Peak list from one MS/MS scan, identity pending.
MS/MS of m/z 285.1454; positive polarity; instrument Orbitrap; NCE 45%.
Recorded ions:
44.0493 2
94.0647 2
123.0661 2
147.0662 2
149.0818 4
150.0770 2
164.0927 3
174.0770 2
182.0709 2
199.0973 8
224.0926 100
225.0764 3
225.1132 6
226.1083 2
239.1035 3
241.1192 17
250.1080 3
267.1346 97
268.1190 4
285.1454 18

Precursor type [M+H]+; M(neutral) = 285.1454 - 1.0073 = 284.1381 Da.
Searched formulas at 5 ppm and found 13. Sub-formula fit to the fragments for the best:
C10H21FN2O6 -0.8 ppm, 91%
C14H16N6O -1.5 ppm, 99%
C16H19F3O -2.4 ppm, 44%
C11H25O6P -2.6 ppm, 44%
C9H16F4N6 +3.0 ppm, 51%
Unlike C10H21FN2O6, C14H16N6O can explain m/z 147.0662, namely as C7H7N4+.
Best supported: C14H16N6O, mass error -1.5 ppm, RDBE 10.
Fragment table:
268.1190 C14H14N5O+, loss of ammonia (H3N)
267.1346 C14H15N6+, loss of water (H2O)
250.1080 C14H12N5+, loss of H5NO
241.1192 C12H13N6+, loss of C2H4O
224.0926 C12H10N5+, loss of C2H7NO
164.0927 C7H10N5+, loss of C7H7NO
Matched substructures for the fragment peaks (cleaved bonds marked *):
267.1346 *CCNc1nc(Nc2ccccc2)c2cnn(C)c2n1
241.1192 *Nc1nc(Nc2ccccc2)c2cnn(C)c2n1
224.0926 *c1nc(Nc2ccccc2)c2cnn(C)c2n1
164.0927 *CNc1nc(*)c2cnn(C)c2n1
Our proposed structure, Cn1ncc2c(Nc3ccccc3)nc(NCCO)nc21, matches the formula C14H16N6O.
